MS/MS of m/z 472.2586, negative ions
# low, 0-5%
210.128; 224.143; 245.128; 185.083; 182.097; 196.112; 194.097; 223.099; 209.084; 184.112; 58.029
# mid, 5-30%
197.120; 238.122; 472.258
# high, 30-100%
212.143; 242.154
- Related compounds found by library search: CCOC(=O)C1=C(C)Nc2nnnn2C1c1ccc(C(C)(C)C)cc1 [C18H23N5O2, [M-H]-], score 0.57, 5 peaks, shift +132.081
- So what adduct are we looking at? [M-H]-
- Neutral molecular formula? C29H35N3O3
- Deduce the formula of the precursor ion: C29H34N3O3-
- Ring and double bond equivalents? 14
- Groups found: amide; lactam; benzene ring; indole
- Which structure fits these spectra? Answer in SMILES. C1C(=O)N(Cc2ccccc2)CC1CNC(=O)CC1(CC)OCCc2c1[nH]c1c(CC)cccc21
- MS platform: Orbitrap ID-X, MSn scans merged into one pseudo-MS2
- Energy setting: merged NCE 20/40/45/60
